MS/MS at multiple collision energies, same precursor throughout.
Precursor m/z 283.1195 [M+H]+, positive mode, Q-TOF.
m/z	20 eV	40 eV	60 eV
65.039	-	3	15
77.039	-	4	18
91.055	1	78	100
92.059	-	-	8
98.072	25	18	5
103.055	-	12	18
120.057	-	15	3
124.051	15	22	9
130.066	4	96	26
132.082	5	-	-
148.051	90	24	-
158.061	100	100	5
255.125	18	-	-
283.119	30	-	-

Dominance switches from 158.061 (C10H8NO+) to 91.055 (C7H7+) across the collision energy range.
Fragments: 255.125 C14H15N4O+; 158.061 C10H8NO+; 130.066 C9H8N+; 124.051 C5H6N3O+; 98.072 C4H8N3+; 91.055 C7H7+; 77.039 C6H5+
Formula: C15H14N4O2
Smiles: Cc1ccc(-c2cc(C(=O)Nc3cc(C)n[nH]3)on2)cc1
